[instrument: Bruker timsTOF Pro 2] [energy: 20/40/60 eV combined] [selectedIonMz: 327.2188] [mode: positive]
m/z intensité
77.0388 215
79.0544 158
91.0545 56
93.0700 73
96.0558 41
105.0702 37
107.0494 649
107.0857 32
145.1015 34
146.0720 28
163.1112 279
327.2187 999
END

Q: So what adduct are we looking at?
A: [M+H]+
Q: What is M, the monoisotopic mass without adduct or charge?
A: 326.2107
Q: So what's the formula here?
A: C19H26N4O
Q: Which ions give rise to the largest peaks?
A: 163.1112 C11H15O+, 107.0494 C7H7O+, 93.0700 C7H9+, 79.0544 C6H7+, 77.0388 C6H5+
Q: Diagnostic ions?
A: 91.0545 = benzyl/tropylium, 77.0388 = phenyl
Q: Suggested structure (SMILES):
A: CC(C)COc1cccc(CN2CCC(Nc3ncccn3)C2)c1
